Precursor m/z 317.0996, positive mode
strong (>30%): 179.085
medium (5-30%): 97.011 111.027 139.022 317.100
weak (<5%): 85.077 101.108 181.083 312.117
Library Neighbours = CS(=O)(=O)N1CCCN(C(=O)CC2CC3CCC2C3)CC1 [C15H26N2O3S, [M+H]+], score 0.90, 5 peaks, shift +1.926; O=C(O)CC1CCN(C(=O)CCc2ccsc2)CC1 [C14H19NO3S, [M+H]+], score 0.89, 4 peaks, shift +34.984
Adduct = [M+H]+
Candidate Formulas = C13H18ClFN4S (-0.5 ppm), C13H20N2O3S2 (+2.5 ppm), C13H15ClF2N4O (+6.6 ppm), C17H16O6 (-7.5 ppm); 61 CHNOPSFCl formulas within 10 ppm
Formula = C13H20N2O3S2
Smiles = CC1CN(C(=O)CCc2ccsc2)CCN1S(C)(=O)=O
Name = 1-[(3S)-4-methanesulfonyl-3-methylpiperazin-1-yl]-3-(thiophen-3-yl)propan-1-one
Instrument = Bruker timsTOF Pro 2
Collision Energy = 20 eV
Ccs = 165.6
